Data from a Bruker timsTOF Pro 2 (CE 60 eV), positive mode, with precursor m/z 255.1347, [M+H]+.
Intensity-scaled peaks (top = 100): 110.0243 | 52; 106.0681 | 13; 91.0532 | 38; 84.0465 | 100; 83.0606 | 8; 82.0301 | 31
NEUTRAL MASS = 254.1267
PRECURSOR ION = C12H19N2O4+
FRAGMENTS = 110.0243 C5H4NO2+, 91.0532 C7H7+, 82.0301 C4H4NO+
FORMULA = C12H18N2O4
RDBE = 5
SMILES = CCC(CC)(CNC(=O)c1ocnc1C)C(=O)O
